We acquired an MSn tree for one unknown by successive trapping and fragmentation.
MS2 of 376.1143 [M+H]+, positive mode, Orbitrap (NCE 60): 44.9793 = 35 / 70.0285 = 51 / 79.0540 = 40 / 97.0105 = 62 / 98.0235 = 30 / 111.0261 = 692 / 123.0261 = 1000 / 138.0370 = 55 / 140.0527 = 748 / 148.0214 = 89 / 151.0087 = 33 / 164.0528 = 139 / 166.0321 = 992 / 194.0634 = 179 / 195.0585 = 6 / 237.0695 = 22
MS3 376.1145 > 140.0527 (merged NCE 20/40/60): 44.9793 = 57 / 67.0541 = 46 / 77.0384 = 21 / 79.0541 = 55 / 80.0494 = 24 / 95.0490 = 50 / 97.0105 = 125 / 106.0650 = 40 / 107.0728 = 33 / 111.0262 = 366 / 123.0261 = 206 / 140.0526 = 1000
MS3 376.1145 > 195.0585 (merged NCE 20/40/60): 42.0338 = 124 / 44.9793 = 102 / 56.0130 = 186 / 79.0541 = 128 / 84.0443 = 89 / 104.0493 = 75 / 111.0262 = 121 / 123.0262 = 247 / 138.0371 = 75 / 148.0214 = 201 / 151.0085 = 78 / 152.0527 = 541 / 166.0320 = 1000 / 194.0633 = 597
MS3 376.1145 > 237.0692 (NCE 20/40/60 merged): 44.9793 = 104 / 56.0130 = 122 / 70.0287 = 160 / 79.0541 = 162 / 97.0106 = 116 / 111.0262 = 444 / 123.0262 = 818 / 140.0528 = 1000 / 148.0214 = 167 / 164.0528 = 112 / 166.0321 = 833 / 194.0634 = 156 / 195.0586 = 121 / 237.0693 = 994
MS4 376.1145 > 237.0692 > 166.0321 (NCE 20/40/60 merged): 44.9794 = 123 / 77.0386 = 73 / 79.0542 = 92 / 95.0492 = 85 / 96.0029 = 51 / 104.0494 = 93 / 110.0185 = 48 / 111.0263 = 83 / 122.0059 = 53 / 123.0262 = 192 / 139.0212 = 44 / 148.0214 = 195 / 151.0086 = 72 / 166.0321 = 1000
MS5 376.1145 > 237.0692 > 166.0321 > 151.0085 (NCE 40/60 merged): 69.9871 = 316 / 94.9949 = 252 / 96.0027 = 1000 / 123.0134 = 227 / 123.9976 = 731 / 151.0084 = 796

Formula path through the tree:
C18H22N3O2S2+ -(C11H12N2O2S)-> C7H10NS+
C18H22N3O2S2+ -(C9H11NOS)-> C9H11N2OS+
C18H22N3O2S2+ -(C7H9NS)-> C11H13N2O2S+ -(C3H5NO)-> C8H8NOS+ -(CH3)-> C7H5NOS+
1. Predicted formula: C18H21N3O2S2
2. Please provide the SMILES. O=C(CCNC(=O)N1CCc2sccc2C1)N1CCc2sccc2C1
